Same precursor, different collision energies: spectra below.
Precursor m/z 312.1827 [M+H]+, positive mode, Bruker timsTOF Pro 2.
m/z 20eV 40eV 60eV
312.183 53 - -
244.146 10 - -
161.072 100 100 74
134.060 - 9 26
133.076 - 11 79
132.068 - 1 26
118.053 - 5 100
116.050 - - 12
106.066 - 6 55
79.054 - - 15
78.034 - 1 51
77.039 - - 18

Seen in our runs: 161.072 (C9H9N2O+) tops the low-energy scan, 118.053 (C7H6N2+) tops the high-energy scan.
Formula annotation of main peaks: 161.072 C9H9N2O+, 133.076 C8H9N2+, 132.068 C8H8N2+, 118.053 C7H6N2+, 116.050 C8H6N+, 106.066 C7H8N+, 78.034 C5H4N+. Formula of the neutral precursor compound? C17H21N5O. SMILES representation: O=C(c1ccc(NC2CC2)nc1)N1CCC(n2ccnc2)CC1. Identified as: N-cyclopropyl-5-[4-(1H-imidazol-1-yl)piperidine-1-carbonyl]pyridin-2-amine.
